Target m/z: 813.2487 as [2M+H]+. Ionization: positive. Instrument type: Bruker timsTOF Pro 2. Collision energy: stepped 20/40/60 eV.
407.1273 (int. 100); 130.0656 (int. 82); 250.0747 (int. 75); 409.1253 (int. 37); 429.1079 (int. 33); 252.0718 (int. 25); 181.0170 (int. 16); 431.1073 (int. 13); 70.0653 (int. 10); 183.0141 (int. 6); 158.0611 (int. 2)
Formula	C22H19ClN4O2
Fragments	407.1273 C22H20ClN4O2+; 250.0747 C12H13ClN3O+; 181.0170 C8H6ClN2O+; 130.0656 C9H8N+; 70.0653 C4H8N+
Smiles	c1ccc(-c2nnc(CN(C(=O)Cc3c[nH]c4ccccc34)C3CC3)o2)c(Cl)c1
Name	N-{[5-(2-chlorophenyl)-1,3,4-oxadiazol-2-yl]methyl}-N-cyclopropyl-2-(1H-indol-3-yl)acetamide
